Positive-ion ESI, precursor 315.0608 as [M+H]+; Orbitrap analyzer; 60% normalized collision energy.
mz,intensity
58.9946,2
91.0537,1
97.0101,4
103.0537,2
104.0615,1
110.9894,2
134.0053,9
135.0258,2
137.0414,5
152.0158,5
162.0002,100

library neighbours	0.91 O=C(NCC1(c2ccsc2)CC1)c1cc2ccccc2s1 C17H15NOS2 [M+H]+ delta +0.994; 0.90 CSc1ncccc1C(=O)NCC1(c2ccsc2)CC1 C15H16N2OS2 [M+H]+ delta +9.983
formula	C16H14N2OS2
smiles	O=C(c1ccc2ncsc2c1)N1CCC(c2ccsc2)C1
